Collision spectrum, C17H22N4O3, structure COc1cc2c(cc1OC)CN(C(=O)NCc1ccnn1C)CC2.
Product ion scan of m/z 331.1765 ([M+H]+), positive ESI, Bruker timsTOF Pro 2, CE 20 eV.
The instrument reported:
83.061:13 95.060:3 138.067:20 165.091:4 192.103:7 194.118:34 220.098:26 249.124:7 331.177:100
Collision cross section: 174.4
